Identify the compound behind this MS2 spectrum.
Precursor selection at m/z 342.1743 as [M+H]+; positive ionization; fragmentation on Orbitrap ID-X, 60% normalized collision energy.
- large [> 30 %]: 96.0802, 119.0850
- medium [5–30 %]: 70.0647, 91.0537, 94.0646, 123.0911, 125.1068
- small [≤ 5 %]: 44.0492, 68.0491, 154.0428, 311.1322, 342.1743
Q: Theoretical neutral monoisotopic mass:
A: 341.1674
Q: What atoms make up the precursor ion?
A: C18H24N5S+
Q: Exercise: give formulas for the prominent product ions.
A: 119.0850 C9H11+, 96.0802 C6H10N+, 91.0537 C7H7+
Q: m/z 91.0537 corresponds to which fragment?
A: C7H7+
Q: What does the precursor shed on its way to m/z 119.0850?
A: C9H13N5S
Q: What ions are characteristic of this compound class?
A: 91.0537 = benzyl/tropylium
Q: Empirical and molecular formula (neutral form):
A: C18H23N5S
Q: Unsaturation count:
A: 10
Q: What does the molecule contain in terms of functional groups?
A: tertiary amine; benzene ring; piperidine
Q: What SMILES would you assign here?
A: Cc1ccc(Cc2nn3c(C4CCN(C)CC4)nnc3s2)cc1C
